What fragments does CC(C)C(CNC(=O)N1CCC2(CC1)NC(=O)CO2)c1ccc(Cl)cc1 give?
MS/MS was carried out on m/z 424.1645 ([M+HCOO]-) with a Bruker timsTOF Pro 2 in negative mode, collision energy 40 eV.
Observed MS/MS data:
mass = np.array([96.045,125.071,126.056,155.083])
y = np.array([17.5,3.2,9.2,100.0])
